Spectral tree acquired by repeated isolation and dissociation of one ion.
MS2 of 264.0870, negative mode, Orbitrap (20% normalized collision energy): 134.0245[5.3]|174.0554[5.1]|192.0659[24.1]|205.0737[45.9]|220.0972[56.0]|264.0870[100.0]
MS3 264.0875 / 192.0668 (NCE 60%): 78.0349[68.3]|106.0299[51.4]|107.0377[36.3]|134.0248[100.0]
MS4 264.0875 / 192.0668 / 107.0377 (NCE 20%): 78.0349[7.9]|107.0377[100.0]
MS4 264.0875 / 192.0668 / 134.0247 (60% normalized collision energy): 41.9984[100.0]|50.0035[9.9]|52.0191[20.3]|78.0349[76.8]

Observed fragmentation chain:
C13H14NO5-, minus C3H4O2 gives C10H10NO3-, minus C4H5O2 gives C6H5NO-
C13H14NO5-, minus C3H4O2 gives C10H10NO3-, minus C3H6O gives C7H4NO2-
Anyone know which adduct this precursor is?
[M-H]-
Assigned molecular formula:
C13H15NO5
So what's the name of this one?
5-methoxy-2-[(2S)-oxolane-2-amido]benzoic acid
Enter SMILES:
c1(NC(=O)C2CCCO2)ccc(OC)cc1C(=O)O
